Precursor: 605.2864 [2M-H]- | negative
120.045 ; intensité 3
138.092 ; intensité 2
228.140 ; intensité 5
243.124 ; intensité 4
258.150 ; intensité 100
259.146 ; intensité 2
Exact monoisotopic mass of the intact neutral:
303.1471
Molecular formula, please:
C17H21NO4
Fragment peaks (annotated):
258.150 C16H20NO2-, 228.140 C15H18NO-, 120.045 C7H6NO-
Groups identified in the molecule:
carboxylic acid; amide; methoxy; benzene ring
Inferred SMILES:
COc1cc(CNC(=O)C2CC3CCC2C3)ccc1C(=O)O
Instrument:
Bruker timsTOF Pro 2
Which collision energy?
60 eV
CCS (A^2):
250.7
